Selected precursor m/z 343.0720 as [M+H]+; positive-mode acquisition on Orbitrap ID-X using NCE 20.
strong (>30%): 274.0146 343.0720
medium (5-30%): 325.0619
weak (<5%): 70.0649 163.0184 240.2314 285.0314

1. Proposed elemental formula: C15H13F3N2O2S
2. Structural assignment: c1sc(C(=O)N2CC(C)(O)C2)nc1-c1cccc(C(F)(F)F)c1
